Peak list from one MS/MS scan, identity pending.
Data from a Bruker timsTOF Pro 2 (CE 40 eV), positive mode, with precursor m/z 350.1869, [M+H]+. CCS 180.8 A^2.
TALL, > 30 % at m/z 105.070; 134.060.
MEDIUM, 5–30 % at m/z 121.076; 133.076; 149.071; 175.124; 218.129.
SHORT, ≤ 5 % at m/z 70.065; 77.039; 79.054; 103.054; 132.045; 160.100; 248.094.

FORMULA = C21H23N3O2
SMILES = Cc1ccccc1CC(=O)Nc1c(C)cccc1-c1nc(C(C)C)no1
